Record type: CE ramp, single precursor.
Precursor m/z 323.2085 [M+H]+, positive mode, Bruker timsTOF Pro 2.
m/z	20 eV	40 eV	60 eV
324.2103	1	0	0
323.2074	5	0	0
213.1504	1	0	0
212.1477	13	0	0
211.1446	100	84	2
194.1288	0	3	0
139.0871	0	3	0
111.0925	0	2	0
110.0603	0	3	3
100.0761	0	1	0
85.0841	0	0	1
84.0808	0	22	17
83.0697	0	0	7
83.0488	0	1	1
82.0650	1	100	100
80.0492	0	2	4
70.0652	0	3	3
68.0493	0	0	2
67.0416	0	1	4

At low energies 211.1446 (C11H19N2O2+) dominates the spectrum; 82.0650 (C5H8N+) does so at high energies.
Which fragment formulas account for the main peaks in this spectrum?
211.1446 C11H19N2O2+; 84.0808 C5H10N+; 82.0650 C5H8N+
What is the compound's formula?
C16H26N4O3
In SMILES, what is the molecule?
CC(C)c1nc(C2CCCN2CC(=O)NCC2CCOC2)no1
Which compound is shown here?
N-[(oxolan-3-yl)methyl]-2-{2-[5-(propan-2-yl)-1,2,4-oxadiazol-3-yl]pyrrolidin-1-yl}acetamide
